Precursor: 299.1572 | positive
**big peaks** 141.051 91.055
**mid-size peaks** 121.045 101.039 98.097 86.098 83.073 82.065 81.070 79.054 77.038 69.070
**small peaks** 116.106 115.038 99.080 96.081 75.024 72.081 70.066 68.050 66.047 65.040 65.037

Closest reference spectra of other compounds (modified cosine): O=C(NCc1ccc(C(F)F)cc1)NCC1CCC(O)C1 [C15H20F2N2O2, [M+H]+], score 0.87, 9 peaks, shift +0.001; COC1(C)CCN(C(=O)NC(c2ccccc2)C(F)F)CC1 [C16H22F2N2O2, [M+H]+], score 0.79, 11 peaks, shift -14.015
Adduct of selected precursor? [M+H]+
Calc. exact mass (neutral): 298.1493
What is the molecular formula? C15H20F2N2O2
What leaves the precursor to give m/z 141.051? C7H14N2O2
Best-matching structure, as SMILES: CC1(C)OCCC1NC(=O)NCc1ccc(C(F)F)cc1
Instrument: Bruker timsTOF Pro 2
Collision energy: 60 eV
Collision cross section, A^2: 167.0
